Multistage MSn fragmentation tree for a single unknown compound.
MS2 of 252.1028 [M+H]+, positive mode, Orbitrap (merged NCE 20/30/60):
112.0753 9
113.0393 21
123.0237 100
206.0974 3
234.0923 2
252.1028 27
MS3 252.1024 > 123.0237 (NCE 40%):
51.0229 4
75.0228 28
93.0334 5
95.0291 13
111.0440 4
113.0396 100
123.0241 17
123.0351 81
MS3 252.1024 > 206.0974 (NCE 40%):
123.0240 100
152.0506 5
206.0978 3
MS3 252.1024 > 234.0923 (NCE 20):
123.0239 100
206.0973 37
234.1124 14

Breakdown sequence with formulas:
C13H15FNO3+ -(C6H11NO2)-> C7H4FO+
C13H15FNO3+ -(CH2O2)-> C12H13FNO+
C13H15FNO3+ -(H2O)-> C13H13FNO2+
Q: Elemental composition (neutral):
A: C13H14FNO3
Q: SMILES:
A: O=C(O)C1CCN(C(=O)c2ccc(F)cc2)CC1
